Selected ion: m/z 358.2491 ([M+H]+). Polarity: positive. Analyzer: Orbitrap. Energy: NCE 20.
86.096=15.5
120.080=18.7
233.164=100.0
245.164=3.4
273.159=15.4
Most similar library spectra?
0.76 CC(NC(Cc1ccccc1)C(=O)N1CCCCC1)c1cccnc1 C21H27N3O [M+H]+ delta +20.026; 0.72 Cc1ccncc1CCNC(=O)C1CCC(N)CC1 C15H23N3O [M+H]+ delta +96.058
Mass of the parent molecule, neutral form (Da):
357.2416
Suggest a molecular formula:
C21H31N3O2
Assign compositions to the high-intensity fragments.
273.159 C16H21N2O2+; 245.164 C15H21N2O+; 233.164 C14H21N2O+; 120.080 C8H10N+; 86.096 C5H12N+
Structure, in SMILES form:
O=C(NC1CCCCC1)NC(Cc1ccccc1)C(=O)N1CCCCC1
